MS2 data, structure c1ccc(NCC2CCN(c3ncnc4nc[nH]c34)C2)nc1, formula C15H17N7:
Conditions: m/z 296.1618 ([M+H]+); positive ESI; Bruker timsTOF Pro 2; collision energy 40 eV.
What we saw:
78.0341:16 95.0613:4 107.0606:83 119.0354:12 121.0513:3 133.0753:5 136.0625:15 146.0852:4 148.0622:100 149.1091:4 160.0620:4 161.1075:20 173.0818:6 174.0780:43 185.0830:8 187.0860:5 190.1088:9 200.0938:7 202.1091:66 296.1621:15
CCS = 164.1
